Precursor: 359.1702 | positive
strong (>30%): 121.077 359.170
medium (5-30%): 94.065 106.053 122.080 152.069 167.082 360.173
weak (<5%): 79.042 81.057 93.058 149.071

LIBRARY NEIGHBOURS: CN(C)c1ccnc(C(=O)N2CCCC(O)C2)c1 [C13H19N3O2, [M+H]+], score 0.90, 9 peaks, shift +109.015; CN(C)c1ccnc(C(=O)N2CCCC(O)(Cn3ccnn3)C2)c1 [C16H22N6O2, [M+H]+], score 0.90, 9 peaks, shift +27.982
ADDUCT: [M+H]+
CANDIDATE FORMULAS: C17H25F2N2O2P (+2.1 ppm), C11H27N4O7P (+3.3 ppm), C16H21F3N4O2 (+3.5 ppm), C12H28Cl2N6O2 (-6.0 ppm); 67 CHNOPSFCl formulas within 10 ppm
FORMULA: C16H21F3N4O2
SMILES: CC(=O)NC1CCC(C(F)(F)F)N(C(=O)c2cc(N(C)C)ccn2)C1
INSTRUMENT: Bruker timsTOF Pro 2
COLLISION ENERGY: stepped 20/40/60 eV
CCS: 177.8
